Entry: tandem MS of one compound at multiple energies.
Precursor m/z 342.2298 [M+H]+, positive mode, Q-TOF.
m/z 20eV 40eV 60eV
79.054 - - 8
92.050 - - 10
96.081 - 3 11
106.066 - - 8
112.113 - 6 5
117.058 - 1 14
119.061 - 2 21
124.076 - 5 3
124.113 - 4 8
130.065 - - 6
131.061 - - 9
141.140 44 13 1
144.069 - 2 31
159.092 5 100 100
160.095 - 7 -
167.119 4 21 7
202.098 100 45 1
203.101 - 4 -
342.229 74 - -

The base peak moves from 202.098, C11H12N3O+, at the lowest energy to 159.092, C10H11N2+, at the highest.
Q: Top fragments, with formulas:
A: 202.098 C11H12N3O+; 167.119 C9H15N2O+; 159.092 C10H11N2+; 144.069 C9H8N2+; 141.140 C8H17N2+; 119.061 C7H7N2+; 117.058 C8H7N+; 96.081 C6H10N+
Q: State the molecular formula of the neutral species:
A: C19H27N5O
Q: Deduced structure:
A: O=C(NCCc1nn(C)c2ccccc12)N1CCC2(CCN(C)C2)C1
